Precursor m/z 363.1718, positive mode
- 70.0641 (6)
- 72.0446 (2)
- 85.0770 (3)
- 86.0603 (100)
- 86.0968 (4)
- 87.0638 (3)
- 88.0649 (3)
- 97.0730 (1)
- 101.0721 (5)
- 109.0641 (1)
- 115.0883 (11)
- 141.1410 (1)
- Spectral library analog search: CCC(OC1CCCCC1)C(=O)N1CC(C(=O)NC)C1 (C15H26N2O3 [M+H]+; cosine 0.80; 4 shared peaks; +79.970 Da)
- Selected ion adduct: [M+Na]+
- Formula: C17H28N2O3S
- Fragment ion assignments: 115.0883 C5H11N2O+, 86.0603 C4H8NO+, 70.0641 C4H8N+
- Note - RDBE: 5
- Structural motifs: amide; sulfone; tertiary amine; benzene ring
- Propose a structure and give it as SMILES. Cc1ccc(C)c(S(=O)(=O)CCN(C)CC(=O)NC(C)(C)C)c1
- Instrument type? Bruker timsTOF Pro 2
- Which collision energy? 60 eV
- CCS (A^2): 191.8
